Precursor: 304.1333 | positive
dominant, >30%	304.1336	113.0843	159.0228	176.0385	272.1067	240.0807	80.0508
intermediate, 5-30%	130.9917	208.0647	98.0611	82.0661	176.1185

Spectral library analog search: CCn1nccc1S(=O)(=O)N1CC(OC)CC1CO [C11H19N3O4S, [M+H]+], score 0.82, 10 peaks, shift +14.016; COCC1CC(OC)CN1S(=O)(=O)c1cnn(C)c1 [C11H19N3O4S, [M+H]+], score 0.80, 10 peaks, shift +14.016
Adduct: [M+H]+
Neutral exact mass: 303.1253
Candidate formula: C12H21N3O4S
For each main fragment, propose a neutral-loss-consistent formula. 272.1067 C11H18N3O3S+, 240.0807 C10H14N3O2S+, 176.0385 C6H10NO3S+, 159.0228 C5H7N2O2S+, 113.0843 C6H11NO+
Identify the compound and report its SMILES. CCn1nccc1S(=O)(=O)N1CC(OC)CC1COC
Instrument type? Bruker timsTOF Pro 2
Energy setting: stepped 20/40/60 eV
Collision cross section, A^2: 165.3
